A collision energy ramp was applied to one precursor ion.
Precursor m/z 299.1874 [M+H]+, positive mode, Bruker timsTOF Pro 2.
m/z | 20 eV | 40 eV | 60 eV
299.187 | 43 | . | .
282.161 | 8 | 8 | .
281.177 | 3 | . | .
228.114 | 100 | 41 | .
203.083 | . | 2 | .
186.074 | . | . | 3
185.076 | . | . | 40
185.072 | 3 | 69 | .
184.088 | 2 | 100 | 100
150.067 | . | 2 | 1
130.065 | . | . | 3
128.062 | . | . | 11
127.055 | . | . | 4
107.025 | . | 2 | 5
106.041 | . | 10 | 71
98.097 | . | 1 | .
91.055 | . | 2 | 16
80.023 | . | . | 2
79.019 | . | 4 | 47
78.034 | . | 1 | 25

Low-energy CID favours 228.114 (C13H14N3O+), whereas high-energy CID favours 184.088 (C11H10N3+).
fragments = 228.114 C13H14N3O+; 185.072 C11H9N2O+; 184.088 C11H10N3+; 106.041 C5H4N3+; 91.055 C7H7+; 79.019 C5H3O+; 78.034 C5H4N+
formula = C17H22N4O
smiles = c1cccc(Cc2cc(C(=O)N3CCNC(C)(C)C3)[nH]n2)c1
